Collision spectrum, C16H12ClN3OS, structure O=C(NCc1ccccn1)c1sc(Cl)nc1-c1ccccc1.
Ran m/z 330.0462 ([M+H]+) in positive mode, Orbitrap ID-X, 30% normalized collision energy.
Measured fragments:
# big peaks (>30%)
221.977 [C10H5ClNOS+]
# mid-size peaks (5-30%)
312.036 [C16H11ClN3S+] 330.046 [C16H13ClN3OS+] 135.055 [C7H7N2O+] 110.060
